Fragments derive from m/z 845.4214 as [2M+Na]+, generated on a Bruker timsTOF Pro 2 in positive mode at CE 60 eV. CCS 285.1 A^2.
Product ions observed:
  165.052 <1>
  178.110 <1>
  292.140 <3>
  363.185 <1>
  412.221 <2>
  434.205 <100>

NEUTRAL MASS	411.2158
FORMULA	C23H29N3O4
PRECURSOR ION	C46H58N6NaO8+
FRAGMENTS	434.205 C23H29N3NaO4+
RDBE	11
